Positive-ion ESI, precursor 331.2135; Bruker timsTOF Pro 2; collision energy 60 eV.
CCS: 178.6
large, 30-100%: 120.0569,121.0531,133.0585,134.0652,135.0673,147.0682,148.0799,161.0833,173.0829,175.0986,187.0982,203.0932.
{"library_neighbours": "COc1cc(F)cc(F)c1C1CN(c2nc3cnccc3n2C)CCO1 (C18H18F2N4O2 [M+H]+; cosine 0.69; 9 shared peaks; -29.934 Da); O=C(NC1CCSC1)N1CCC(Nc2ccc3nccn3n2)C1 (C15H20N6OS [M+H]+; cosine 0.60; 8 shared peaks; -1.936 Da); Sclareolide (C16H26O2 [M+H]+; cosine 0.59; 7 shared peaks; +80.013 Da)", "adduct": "[M+H]+", "candidate_formulas": "C13H29F3N4S (-0.8 ppm), C9H28FN8O2P (+1.6 ppm), C18H26N4O2 (+2.0 ppm), C18H34OS2 (+3.4 ppm), C11H23FN10O (+6.6 ppm); 19 CHNOPSFCl formulas within 10 ppm", "formula": "C18H26N4O2", "smiles": "c1cnc(N2CCOC3(CCC3)C2)c(N2CCOC3(CCC3)C2)n1"}
